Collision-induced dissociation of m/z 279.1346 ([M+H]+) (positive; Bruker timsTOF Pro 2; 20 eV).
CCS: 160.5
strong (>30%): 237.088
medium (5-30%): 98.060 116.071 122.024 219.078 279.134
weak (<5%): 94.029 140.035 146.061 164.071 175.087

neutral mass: 278.1267
fragments: 237.088 C11H13N2O4+; 219.078 C11H11N2O3+; 122.024 C6H4NO2+; 116.071 C5H10NO2+; 98.060 C5H8NO+
neutral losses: C3H6 (propene) to 237.088
formula: C14H18N2O4
groups: carboxylic acid; amide; pyridine; pyrrolidine
smiles: CC(C)Oc1cccnc1C(=O)N1CCC(C(=O)O)C1
